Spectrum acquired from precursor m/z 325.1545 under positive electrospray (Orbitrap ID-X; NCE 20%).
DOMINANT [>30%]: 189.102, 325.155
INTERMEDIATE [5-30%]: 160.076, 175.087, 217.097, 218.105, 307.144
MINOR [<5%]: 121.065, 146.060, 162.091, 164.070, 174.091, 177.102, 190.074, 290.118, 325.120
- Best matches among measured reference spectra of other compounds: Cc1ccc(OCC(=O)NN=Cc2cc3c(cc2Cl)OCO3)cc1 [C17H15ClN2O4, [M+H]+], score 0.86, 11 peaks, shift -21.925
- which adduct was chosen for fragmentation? [M+H]+
- Possible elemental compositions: C19H20N2O3 (-0.5 ppm), C12H20N8OS (-2.6 ppm), C12H17FN8O2 (+4.2 ppm); 21 CHNOPSFCl formulas within 5 ppm
- Suggest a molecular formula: C19H20N2O3
- Annotate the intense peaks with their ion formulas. 307.144 C19H19N2O2+; 218.105 C12H14N2O2+; 217.097 C12H13N2O2+; 189.102 C11H13N2O+; 177.102 C10H13N2O+; 175.087 C10H11N2O+; 162.091 C10H12NO+; 160.076 C10H10NO+
- Which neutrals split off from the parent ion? H2O (water) to 307.144
- Structural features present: amide, benzene ring
- Structure, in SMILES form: Cc1ccc(OCC(=O)NN=C2CCOc3c(C)cccc32)cc1
